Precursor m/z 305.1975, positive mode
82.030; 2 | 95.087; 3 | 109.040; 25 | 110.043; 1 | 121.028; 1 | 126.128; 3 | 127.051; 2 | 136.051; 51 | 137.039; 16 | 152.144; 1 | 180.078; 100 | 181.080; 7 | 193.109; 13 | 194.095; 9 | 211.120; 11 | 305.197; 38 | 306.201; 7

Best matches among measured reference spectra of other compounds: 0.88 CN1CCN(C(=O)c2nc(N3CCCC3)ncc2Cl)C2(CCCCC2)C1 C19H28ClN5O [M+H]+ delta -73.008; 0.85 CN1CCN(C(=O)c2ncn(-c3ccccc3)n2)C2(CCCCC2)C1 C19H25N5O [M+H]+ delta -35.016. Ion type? [M+H]+. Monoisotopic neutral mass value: 304.1899. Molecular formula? C16H24N4O2. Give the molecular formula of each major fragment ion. 211.120 C9H15N4O2+; 193.109 C9H13N4O+; 180.078 C8H10N3O2+; 136.051 C6H6N3O+; 109.040 C5H5N2O+. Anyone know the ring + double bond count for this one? 7. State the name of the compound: 1-(5-methoxypyrimidine-2-carbonyl)-4-methyl-1,4-diazaspiro[5.5]undecane. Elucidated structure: COc1cnc(C(=O)N2CCN(C)CC23CCCCC3)nc1. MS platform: Bruker timsTOF Pro 2. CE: stepped 20/40/60 eV. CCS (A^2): 172.2.
